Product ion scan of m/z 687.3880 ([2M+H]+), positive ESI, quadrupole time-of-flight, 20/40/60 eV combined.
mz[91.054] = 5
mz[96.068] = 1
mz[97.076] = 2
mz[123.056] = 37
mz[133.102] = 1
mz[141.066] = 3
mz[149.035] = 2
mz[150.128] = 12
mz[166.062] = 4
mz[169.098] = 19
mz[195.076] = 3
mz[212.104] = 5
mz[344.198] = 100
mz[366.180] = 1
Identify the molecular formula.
C19H25N3O3
Top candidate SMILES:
c1(NC(=O)NC(C)CCc2ccccc2)cc(C(=O)OCC)n(C)c1
